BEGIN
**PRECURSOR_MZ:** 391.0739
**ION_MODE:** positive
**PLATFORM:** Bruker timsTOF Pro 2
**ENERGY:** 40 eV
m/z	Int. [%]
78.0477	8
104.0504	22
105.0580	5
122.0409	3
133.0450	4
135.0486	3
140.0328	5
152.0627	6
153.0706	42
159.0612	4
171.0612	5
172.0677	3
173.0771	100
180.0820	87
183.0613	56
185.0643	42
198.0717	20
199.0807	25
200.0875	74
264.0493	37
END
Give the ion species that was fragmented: [M+H]+. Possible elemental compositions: C16H14F4N2O3S (+1.3 ppm), C12H20ClF5O4S (-6.3 ppm), C12H21Cl2FN4O3S (-7.5 ppm), C10H12F5N6O3P (+9.6 ppm), C17H20ClFO5S (-9.7 ppm); 215 CHNOPSFCl formulas within 10 ppm. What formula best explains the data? C16H14F4N2O3S. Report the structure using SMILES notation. O=S(=O)(Nc1cccc(CN(C)C(=O)C(F)(F)F)c1)c1ccccc1F.
